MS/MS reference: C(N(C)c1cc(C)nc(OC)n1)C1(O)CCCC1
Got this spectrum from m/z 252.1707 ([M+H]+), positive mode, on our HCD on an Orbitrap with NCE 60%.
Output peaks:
strong (>30%): 154.0975 97.0758 122.0712
medium (5-30%): 81.0696 123.0552 56.0493 152.0819 79.0540 81.0445 80.0492 124.0630
weak (<5%): 42.0337 82.0284 109.0395 55.0540 53.0384
